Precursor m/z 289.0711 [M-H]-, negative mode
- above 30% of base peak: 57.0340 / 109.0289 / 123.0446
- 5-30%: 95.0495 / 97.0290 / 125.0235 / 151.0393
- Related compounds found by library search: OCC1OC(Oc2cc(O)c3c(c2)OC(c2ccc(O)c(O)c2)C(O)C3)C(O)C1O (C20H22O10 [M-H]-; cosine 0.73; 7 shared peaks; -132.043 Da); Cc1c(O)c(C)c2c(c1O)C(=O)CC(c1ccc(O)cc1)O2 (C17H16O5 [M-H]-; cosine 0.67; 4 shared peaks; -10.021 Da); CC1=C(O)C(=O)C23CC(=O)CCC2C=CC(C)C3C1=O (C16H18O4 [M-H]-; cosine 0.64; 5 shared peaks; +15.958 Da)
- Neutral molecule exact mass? 290.0790
- Empirical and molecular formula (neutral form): C15H14O6
- Major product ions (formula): 123.0446 C7H7O2-, 109.0289 C6H5O2-, 57.0340 C3H5O-
- What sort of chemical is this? Flavans
- Contained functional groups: phenol; alcohol; benzene ring
- Annotation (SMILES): Oc1cc(O)c2c(c1)OC(c1ccc(O)c(O)c1)C(O)C2
- Literature-reported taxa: Camellia sinensis, Vitis vinifera, Malus pumila, Malus domestica and others
- Instrument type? Orbitrap ID-X
- Energy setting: NCE 60%
